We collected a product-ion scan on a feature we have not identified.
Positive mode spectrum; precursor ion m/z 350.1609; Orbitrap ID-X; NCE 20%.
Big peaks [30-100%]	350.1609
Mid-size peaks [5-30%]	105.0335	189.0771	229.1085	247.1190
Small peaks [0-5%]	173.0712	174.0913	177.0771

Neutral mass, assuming [M+H]+: 350.1609 - 1.0073 = 349.1536 Da.
Taking C19H19N5O2 from the 26 candidates at 5 ppm (-0.7 ppm error, RDBE 13).
What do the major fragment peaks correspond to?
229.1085 C12H13N4O+, loss of C7H7NO
189.0771 C9H9N4O+, loss of C10H11NO
174.0913 C11H12NO+, loss of C8H8N4O
173.0712 C10H9N2O+, loss of C9H11N3O
105.0335 C7H5O+, loss of C12H15N5O; benzoyl
Conclusion: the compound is Cc1noc(-c2cccnc2N2CCC(NC(=O)c3ccccc3)C2)n1, formula C19H19N5O2.
